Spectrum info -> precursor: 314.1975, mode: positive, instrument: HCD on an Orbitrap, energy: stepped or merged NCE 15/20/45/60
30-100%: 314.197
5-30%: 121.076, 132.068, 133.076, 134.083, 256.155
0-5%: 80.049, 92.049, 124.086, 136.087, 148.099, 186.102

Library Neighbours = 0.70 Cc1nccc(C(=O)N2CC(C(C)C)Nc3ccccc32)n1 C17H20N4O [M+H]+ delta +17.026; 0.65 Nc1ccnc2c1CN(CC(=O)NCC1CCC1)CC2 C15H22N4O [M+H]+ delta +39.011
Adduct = [M+H]+
Formula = C17H23N5O
Smiles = Cc1cnc(NCc2ccnc(N3CCOC(C)C3)c2)nc1C
